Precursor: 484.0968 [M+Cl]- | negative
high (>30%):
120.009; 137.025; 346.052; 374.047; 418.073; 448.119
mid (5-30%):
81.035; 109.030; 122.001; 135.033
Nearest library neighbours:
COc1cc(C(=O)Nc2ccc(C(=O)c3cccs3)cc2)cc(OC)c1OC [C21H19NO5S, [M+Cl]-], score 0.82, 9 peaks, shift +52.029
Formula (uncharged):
C25H20FNO6
Canonical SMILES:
O=c1cc(-c2ccccc2F)oc2ccc(NC(=O)c3cc(OC)c(OC)c(OC)c3)cc12
Instrument:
Orbitrap ID-X, MSn scans merged into one pseudo-MS2
Collision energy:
merged NCE 15/20/40/60
